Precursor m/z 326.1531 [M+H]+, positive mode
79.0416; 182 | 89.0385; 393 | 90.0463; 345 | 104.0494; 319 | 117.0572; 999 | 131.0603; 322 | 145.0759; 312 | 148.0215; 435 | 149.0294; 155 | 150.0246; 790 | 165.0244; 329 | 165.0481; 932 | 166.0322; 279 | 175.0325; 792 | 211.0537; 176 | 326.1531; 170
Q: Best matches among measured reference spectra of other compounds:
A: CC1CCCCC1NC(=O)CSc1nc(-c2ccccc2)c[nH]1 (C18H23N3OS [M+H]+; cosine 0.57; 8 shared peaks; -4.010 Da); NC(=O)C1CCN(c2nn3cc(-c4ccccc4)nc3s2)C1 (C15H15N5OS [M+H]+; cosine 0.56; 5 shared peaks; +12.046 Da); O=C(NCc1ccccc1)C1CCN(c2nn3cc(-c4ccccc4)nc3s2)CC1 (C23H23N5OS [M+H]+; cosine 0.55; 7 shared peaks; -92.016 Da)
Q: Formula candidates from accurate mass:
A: C15H23N3O3S (-0.6 ppm), C18H19F4N (+1.4 ppm), C12H21F2N3O5 (+2.8 ppm), C16H24NO4P (+4.7 ppm); 18 CHNOPSFCl formulas within 5 ppm
Q: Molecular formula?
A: C15H23N3O3S
Q: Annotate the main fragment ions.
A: 175.0325 C9H7N2S+, 165.0481 C8H9N2S+, 150.0246 C7H6N2S+, 145.0759 C9H9N2+, 131.0603 C8H7N2+, 117.0572 C8H7N+, 104.0494 C7H6N+, 79.0416 C5H5N+
Q: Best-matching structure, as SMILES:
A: O=S(=O)(c1cccnc1N1CCC(CO)C1)N1CCCCC1
Q: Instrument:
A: Orbitrap ID-X, MSn scans merged into one pseudo-MS2
Q: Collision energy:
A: stepped or merged NCE 20/40/45/60
